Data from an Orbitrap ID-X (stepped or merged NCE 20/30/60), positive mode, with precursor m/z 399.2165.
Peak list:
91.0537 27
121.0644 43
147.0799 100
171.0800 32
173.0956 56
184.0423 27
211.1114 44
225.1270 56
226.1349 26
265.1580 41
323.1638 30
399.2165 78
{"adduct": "[M+H-H2O]+", "neutral_mass": "416.2199", "precursor_ion": "C24H31O5+", "fragments": "323.1638 C21H23O3+, 265.1580 C19H21O+, 225.1270 C16H17O+, 211.1114 C15H15O+, 173.0956 C12H13O+, 171.0800 C12H11O+, 147.0799 C10H11O+, 121.0644 C8H9O+", "formula": "C24H32O6", "rdbe": "9", "class": "Steroids and steroid derivatives / Hydroxysteroids", "groups": "ketone, alcohol, steroid-type tetracycle", "smiles": "CC1(C)OC2CC3C4CCC5=CC(=O)C=CC5(C)C4C(O)CC3(C)C2(C(=O)CO)O1", "name": "Desonide"}
